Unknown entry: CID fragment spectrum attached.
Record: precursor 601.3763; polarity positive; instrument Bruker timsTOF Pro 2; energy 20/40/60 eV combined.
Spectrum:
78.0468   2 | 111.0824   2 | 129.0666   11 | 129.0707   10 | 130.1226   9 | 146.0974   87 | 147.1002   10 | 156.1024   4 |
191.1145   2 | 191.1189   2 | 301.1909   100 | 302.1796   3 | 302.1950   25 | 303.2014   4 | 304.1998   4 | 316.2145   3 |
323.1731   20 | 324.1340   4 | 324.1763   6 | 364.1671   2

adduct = [2M+H]+
neutral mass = 300.1838
fragments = 301.1909 C18H25N2O2+; 146.0974 C10H12N+; 129.0666 C5H9N2O2+
formula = C18H24N2O2
rdbe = 8
groups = urea; benzene ring
smiles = O=C(NCCC1CCCCO1)NC1C2Cc3ccccc3C21
name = 3-{1H,1aH,6H,6aH-cyclopropa[a]inden-1-yl}-1-[2-(oxan-2-yl)ethyl]urea
